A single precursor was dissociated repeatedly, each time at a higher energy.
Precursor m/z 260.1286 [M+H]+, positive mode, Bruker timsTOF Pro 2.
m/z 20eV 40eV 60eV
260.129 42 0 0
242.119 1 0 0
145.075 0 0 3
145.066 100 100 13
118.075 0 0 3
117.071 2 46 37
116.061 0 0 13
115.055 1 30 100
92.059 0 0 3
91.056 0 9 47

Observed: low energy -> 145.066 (C10H9O+) base peak; high energy -> 115.055 (C9H7+) base peak.
{"fragments": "145.066 C10H9O+; 117.071 C9H9+; 115.055 C9H7+; 91.056 C7H7+", "formula": "C15H17NO3", "smiles": "O=C(O)C1CCN(C(=O)c2ccc3c(c2)CCC3)C1"}
